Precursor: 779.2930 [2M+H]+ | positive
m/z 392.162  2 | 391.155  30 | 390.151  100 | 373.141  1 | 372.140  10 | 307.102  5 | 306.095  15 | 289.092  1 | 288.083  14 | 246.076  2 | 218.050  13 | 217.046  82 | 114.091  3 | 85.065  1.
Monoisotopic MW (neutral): 389.1439
What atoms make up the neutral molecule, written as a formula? C21H21F2NO4
Translate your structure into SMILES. O=C(O)CCN(C(=O)c1ccc(-c2ccc(F)cc2)cc1F)C1CCOCC1
Which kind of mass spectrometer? Bruker timsTOF Pro 2
Which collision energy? stepped 20/40/60 eV
Collision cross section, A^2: 273.7
